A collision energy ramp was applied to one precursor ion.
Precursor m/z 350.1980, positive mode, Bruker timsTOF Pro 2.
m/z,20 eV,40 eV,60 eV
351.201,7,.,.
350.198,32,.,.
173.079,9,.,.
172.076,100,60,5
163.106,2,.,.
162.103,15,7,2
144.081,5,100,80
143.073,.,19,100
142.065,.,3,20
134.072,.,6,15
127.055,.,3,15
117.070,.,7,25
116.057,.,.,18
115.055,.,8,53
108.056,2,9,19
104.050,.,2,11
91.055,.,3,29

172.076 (C11H10NO+) dominates at low energy and 143.073 (C10H9N+) at high energy.
Precursor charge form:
[M+H]+
Which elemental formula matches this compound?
C20H23N5O
SMILES:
c1ccnc(N2CCC(NC(=O)c3cccc(N4CC=CC4)c3)CC2)n1
Q: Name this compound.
3-(2,5-dihydro-1H-pyrrol-1-yl)-N-[1-(pyrimidin-2-yl)piperidin-4-yl]benzamide
